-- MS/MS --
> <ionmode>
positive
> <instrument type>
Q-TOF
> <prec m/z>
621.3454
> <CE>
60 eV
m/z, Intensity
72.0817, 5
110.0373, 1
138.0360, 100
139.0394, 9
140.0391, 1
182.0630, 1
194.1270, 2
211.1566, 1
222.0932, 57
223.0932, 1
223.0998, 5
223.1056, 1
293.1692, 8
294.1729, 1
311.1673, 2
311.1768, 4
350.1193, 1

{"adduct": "[2M+H]+", "formula": "C16H23FN2O3", "fragments": "311.1768 C16H24FN2O3+; 72.0817 C4H10N+", "rdbe": "6", "smiles": "CCN(CCO)C(=O)c1ccc(NC(=O)CC(C)C)c(F)c1"}
